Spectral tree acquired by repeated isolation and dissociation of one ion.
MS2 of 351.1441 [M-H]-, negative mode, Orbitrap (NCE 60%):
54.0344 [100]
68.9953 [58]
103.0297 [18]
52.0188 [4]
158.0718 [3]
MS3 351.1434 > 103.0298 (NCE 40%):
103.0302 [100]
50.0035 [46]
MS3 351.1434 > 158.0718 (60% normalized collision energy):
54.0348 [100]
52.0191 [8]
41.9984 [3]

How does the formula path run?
C17H18F3N4O- -(C8H10F3NO)-> C9H8N3-
FORMULA	C17H19F3N4O
SMILES	Cn1nc(-c2cccnc2)cc1C(=O)NC1(C(F)(F)F)CCCCC1
